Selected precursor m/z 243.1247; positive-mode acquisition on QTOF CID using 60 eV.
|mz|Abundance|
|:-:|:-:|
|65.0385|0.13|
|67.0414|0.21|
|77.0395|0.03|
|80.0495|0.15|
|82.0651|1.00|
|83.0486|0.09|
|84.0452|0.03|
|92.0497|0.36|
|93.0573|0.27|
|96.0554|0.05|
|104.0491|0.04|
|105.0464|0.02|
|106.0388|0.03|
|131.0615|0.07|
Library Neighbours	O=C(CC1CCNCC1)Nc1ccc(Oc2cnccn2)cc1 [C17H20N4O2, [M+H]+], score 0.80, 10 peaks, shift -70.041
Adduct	[M+H]+
Formula	C13H14N4O
Smiles	O=C(Nc1ccn(Cc2ccncc2)n1)C1CC1
